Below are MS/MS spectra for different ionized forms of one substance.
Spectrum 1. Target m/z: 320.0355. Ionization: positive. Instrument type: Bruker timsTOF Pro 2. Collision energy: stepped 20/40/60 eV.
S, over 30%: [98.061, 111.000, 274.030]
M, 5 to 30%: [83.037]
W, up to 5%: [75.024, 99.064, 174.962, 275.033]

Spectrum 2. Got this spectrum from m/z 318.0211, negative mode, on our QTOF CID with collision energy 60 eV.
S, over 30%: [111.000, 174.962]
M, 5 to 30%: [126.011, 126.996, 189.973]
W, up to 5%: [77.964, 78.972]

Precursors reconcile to 319.0282 from 320.0355 as [M+H]+, 319.0284 from 318.0211 as [M-H]-.
Formula: C12H14ClNO5S
Fragments: from the [M-H]- precursor, 189.973 C6H5ClNO2S-, 174.962 C6H4ClO2S-, 111.000 C6H4Cl-
Smiles: COC1(C(=O)O)CCN(S(=O)(=O)c2cccc(Cl)c2)C1
